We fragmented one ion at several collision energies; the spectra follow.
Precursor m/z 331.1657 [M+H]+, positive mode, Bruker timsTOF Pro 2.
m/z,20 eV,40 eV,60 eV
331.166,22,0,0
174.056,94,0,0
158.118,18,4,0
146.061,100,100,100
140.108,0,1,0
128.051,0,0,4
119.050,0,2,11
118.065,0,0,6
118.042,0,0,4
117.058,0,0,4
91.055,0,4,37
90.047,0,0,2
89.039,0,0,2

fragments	174.056 C10H8NO2+; 158.118 C8H16NO2+; 146.061 C9H8NO+; 119.050 C8H7O+; 91.055 C7H7+
formula	C18H22N2O4
smiles	c1ccc2c(c1)CN(CC(=O)N1CCC(CCC(=O)O)CC1)C2=O
